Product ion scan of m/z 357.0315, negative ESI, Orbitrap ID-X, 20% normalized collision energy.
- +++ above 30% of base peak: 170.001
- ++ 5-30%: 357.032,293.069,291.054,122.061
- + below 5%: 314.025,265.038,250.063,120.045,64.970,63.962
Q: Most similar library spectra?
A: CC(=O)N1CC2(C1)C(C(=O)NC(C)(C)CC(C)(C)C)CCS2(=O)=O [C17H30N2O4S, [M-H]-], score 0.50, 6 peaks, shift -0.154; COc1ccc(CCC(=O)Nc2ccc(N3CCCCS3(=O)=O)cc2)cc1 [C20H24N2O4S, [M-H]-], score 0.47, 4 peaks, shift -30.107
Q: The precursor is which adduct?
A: [M-H]-
Q: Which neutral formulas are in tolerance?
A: C14H15ClN2O5S (-0.7 ppm), C17H20Cl2S2 (+1.2 ppm), C10H13F2N2O8P (+2.8 ppm), C8H15F4N2O5PS (+3.4 ppm); 85 CHNOPSFCl formulas within 5 ppm
Q: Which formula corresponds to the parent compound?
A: C14H15ClN2O5S
Q: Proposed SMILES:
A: NC(=O)C1CCS(=O)(=O)C12CN(C(=O)c1ccc(Cl)c(O)c1)C2
